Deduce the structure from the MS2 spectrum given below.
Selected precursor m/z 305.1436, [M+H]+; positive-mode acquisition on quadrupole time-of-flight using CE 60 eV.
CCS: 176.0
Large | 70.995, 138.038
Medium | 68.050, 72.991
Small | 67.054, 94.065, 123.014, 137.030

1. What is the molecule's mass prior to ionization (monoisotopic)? 304.1358
2. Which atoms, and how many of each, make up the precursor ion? C15H21N4OS+
3. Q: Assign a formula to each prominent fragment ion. 138.038 C7H8NS+, 67.054 C5H7+
4. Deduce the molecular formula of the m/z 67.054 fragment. C5H7+
5. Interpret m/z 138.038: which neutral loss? C8H13N3O
6. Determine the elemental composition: C15H20N4OS
7. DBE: 8
8. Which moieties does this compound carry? thiazole
9. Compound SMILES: c1sc(C2CC2)nc1CNc1nnc(CC2CCCC2)o1
